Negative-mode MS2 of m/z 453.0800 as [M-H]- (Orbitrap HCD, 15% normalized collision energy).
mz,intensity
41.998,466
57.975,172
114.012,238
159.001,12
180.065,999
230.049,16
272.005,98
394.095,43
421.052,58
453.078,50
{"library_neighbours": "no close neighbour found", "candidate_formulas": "C12H20ClN8O7P (-1.8 ppm), C20H18N6O3S2 (-2.0 ppm), C31H10N4O (+4.0 ppm), C24H20Cl2N2O3 (+4.8 ppm); 189 CHNOPSFCl formulas within 5 ppm", "formula": "C20H18N6O3S2", "fragments": "421.052 C19H13N6O2S2-; 57.975 CNS-; 41.998 CNO-", "diagnostic_ions": "41.998 = cyanate", "smiles": "c1ccc(OC)c(C(=O)NC(=S)Nc2cccc(-c3nn4c(C)nnc4s3)c2)c1OC"}
